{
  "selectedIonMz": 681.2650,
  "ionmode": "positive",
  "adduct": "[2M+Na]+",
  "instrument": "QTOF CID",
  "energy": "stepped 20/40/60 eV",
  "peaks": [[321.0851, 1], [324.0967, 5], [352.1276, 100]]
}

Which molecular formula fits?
C17H19N3O4
IHD?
10
Structure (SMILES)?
c1cc(NC(=O)c2coc(C3CCC3)n2)c(C(=O)NC)cc1OC
Name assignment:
2-cyclobutyl-N-[4-methoxy-2-(methylcarbamoyl)phenyl]-1,3-oxazole-4-carboxamide
